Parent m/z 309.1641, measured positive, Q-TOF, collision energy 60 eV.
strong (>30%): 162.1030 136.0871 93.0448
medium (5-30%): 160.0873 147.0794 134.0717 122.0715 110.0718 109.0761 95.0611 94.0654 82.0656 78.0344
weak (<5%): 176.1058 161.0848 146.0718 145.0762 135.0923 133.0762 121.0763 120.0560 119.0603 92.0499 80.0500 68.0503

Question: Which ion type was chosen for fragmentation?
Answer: [M+H]+
Question: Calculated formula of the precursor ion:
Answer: C14H19F2N6+
Question: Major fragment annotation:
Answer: 162.1030 C9H12N3+, 160.0873 C9H10N3+, 136.0871 C7H10N3+, 134.0717 C7H8N3+, 122.0715 C6H8N3+, 110.0718 C5H8N3+, 93.0448 C5H5N2+, 82.0656 C5H8N+
Question: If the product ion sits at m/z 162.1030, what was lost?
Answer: C5H7F2N3
Question: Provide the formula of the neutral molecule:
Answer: C14H18F2N6
Question: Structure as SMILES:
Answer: c1(CN2CCN(c3nccc(C)n3)CC2)nccn1C(F)F
